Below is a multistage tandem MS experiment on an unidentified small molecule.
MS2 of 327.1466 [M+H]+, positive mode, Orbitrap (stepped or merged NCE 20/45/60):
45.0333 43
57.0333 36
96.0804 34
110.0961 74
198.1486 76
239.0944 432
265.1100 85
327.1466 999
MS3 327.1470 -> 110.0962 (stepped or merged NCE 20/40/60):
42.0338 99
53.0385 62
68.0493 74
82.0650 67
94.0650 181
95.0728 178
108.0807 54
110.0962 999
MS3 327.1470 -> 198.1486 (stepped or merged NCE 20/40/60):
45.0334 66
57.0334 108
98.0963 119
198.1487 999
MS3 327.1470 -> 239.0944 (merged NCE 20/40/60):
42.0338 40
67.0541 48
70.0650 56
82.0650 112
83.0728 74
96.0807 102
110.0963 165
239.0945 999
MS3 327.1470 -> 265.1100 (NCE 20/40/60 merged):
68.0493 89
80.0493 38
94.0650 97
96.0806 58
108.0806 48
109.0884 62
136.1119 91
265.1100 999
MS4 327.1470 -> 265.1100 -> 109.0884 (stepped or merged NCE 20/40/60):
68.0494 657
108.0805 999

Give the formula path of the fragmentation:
C16H24ClN2O3+ -(C9H12ClNO3)-> C7H12N+
C16H24ClN2O3+ -(C5H4ClNO)-> C11H20NO2+
C16H24ClN2O3+ -(C4H8O2)-> C12H16ClN2O+
C16H24ClN2O3+ -(C2H6O2)-> C14H18ClN2O+ -(C7H7ClNO)-> C7H11N+
Top-ranked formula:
C16H23ClN2O3
Identify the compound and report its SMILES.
Clc1cnccc1OCC1CCN(CC2COCCO2)CC1
Q: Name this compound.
3-chloro-4-({1-[(1,4-dioxan-2-yl)methyl]piperidin-4-yl}methoxy)pyridine
